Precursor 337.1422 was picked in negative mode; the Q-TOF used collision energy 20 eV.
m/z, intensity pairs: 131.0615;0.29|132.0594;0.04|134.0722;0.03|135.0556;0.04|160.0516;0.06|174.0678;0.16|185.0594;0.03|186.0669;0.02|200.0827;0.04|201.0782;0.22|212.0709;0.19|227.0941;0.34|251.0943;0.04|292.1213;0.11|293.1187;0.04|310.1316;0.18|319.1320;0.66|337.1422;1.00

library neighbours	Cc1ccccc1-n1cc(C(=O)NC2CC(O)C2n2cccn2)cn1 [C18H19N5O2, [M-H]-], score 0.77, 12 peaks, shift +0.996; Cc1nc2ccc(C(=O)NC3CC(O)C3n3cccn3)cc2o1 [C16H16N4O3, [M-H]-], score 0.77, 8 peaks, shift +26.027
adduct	[M-H]-
neutral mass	338.1491
formula	C17H18N6O2
fragments	319.1320 C17H15N6O-, 310.1316 C16H16N5O2-, 293.1187 C15H13N6O-, 292.1213 C16H14N5O-, 227.0941 C12H11N4O-, 201.0782 C10H9N4O-, 174.0678 C9H8N3O-, 160.0516 C8H6N3O-
smiles	Cc1ccc(-n2cnnc2)c(C(=O)NC2CC(O)C2n2cccn2)c1
